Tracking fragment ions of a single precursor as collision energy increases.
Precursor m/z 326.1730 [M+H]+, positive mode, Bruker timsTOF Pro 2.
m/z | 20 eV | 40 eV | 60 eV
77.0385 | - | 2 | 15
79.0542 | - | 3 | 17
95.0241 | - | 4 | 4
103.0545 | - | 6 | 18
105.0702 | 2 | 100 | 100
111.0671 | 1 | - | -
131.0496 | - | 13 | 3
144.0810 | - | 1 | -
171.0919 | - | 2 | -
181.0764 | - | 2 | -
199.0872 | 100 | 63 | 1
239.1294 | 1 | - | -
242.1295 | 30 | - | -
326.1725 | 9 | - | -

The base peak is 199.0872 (C12H11N2O+) when the collision energy is low and 105.0702 (C8H9+) when it is high.
Which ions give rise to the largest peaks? 242.1295 C14H16N3O+; 199.0872 C12H11N2O+; 105.0702 C8H9+; 103.0545 C8H7+; 79.0542 C6H7+; 77.0385 C6H5+. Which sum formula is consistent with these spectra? C16H19N7O. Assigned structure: CC(NC(=O)c1ccn(CCc2ccccc2)n1)c1nnnn1C.
